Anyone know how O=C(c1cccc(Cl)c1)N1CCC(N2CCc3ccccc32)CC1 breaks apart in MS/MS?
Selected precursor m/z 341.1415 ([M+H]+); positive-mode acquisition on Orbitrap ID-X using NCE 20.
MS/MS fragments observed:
341.1414;100, 222.0683;93, 201.1387;4, 158.0965;5, 138.9947;19, 132.0808;31, 120.0807;8
